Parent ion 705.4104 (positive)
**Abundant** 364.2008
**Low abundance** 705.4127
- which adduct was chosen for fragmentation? [2M+Na]+
- Neutral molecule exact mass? 341.2103
- Molecular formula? C20H27N3O2
- Instrument: Bruker timsTOF Pro 2
- Energy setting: 20/40/60 eV combined
- Collision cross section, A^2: 272.2
